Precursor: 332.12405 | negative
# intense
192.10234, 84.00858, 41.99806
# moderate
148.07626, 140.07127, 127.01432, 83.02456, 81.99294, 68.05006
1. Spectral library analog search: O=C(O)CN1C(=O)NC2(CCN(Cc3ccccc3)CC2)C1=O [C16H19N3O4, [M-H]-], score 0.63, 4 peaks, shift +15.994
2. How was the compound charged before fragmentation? [M-H]-
3. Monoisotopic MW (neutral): 333.1325
4. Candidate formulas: C16H19N3O5 (-3.4 ppm), C9H24N3O8P (+3.7 ppm), C22H17F2N (-4.7 ppm); 25 CHNOPSFCl formulas within 5 ppm
5. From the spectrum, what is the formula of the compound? C16H19N3O5
6. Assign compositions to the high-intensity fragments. 192.10234 C11H14NO2-; 127.01432 C4H3N2O3-; 84.00858 C3H2NO2-; 68.05006 C4H6N-; 41.99806 CNO-
7. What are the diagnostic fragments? 41.99806 = cyanate
8. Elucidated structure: C12CN(C(=O)c3coc(=O)[nH]3)CC1C2NC(=O)C1CC2CCC1O2
9. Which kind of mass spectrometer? Orbitrap ID-X
10. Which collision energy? 60% (normalized)
